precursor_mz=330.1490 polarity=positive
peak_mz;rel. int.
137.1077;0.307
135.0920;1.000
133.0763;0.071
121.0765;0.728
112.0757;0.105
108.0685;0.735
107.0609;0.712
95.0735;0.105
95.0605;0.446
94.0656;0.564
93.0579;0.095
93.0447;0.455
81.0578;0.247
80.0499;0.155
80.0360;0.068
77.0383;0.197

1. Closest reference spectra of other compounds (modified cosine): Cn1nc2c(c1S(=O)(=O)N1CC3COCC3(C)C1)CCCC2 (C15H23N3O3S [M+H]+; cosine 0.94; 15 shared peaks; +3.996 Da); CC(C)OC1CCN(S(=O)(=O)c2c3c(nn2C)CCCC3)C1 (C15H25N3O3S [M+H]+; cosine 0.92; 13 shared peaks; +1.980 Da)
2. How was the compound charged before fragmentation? [M+H]+
3. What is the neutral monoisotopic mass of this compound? 329.1409
4. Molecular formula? C14H23N3O4S
5. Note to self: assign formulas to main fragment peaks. 137.1077 C8H13N2+, 135.0920 C8H11N2+, 121.0765 C7H9N2+, 108.0685 C6H8N2+, 107.0609 C6H7N2+, 95.0605 C5H7N2+, 94.0656 C6H8N+, 93.0447 C5H5N2+
6. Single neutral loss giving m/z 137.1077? C6H11NO4S
7. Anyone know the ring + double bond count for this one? 5
8. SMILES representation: C1CN(S(=O)(=O)c2c3c(nn2C)CCCC3)CC(C(C)O)O1
9. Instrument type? Bruker timsTOF Pro 2
10. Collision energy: 60 eV
11. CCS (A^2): 175.4
